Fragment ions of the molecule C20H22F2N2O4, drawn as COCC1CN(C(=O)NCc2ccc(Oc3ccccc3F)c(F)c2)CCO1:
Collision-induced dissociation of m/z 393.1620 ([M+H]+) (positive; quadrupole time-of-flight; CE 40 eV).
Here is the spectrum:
#m/e	Abund [%]	Ion
219.062	100	C13H9F2O+
132.102	36	C6H14NO2+
100.076	25	C5H10NO+
191.067	12	C12H9F2+
74.060	11	C3H8NO+
171.060	5	C12H8F+
102.055	4	C4H8NO2+
170.052	3	C12H7F+
Ion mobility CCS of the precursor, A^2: 192.1
